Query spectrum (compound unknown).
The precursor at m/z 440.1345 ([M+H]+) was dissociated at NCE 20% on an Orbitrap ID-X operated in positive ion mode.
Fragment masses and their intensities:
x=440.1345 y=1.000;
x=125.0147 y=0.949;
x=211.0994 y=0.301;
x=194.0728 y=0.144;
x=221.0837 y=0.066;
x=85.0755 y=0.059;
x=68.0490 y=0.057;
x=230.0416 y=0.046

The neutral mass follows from [M+H]+ as 440.1345 - 1.0073 = 439.1272 Da.
Filtering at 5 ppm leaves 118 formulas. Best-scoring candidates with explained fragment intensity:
C19H18ClN9O2 +0.1 ppm, 100%
C16H21N7O6S -0.4 ppm, 100%
C18H18N9O3P +0.5 ppm, 100%
C21H21ClF3N3O2 -0.5 ppm, 100%
C19H17F4N5O3 +1.1 ppm, 100%
Coverage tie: C21H21ClF3N3O2 and C19H18ClN9O2. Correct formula C21H21ClF3N3O2, mass error -0.5 ppm, RDBE 11.
Sub-formulas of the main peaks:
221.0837 C12H14ClN2+, loss of C9H8F3NO2
211.0994 C11H16ClN2+, loss of C10H6F3NO2
194.0728 C11H13ClN+, loss of C10H9F3N2O2
85.0755 C4H9N2+, loss of C17H13ClF3NO2
68.0490 C4H6N+, loss of C17H16ClF3N2O2
Product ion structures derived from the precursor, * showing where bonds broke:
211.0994 *NC1CCN(Cc2ccc(Cl)cc2)C1
194.0728 *C1CCN(Cc2ccc(Cl)cc2)C1
85.0755 *NC1CCN(*)C1
68.0490 *C1CCN(*)C1
Final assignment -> CCR2 antagonist 4, C21H21ClF3N3O2, O=C(CNC(=O)c1cccc(C(F)(F)F)c1)NC1CCN(Cc2ccc(Cl)cc2)C1
